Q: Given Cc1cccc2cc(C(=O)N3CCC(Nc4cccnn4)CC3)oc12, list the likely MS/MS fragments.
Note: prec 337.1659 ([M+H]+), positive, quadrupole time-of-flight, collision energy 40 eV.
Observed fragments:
96.0566;0.05
103.0552;0.05
159.0451;1.00
242.1177;0.02
CCS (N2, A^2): 180.9
